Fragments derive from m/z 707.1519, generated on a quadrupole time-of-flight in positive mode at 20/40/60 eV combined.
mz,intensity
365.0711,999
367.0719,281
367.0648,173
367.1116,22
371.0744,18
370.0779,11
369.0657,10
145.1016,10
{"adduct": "[2M+Na]+", "neutral_mass": "342.0805", "formula": "C15H19ClN2O3S", "smiles": "C1CCC12NC(=O)CCC2NS(=O)(=O)c1cccc(Cl)c1C", "name": "3-chloro-2-methyl-N-{6-oxo-5-azaspiro[3.5]nonan-9-yl}benzene-1-sulfonamide"}
